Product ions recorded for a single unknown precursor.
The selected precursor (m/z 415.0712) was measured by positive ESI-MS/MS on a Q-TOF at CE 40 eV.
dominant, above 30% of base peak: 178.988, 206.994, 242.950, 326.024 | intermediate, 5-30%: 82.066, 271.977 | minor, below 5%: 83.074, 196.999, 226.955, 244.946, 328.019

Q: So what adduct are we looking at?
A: [M+H]+
Q: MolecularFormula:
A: C15H18ClF3N2O4S
Q: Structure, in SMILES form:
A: C1CC(C(=O)NOCC)CCN1S(=O)(=O)c1ccc(Cl)c(C(F)(F)F)c1
Q: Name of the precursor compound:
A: 1-[4-chloro-3-(trifluoromethyl)benzenesulfonyl]-N-ethoxypiperidine-4-carboxamide
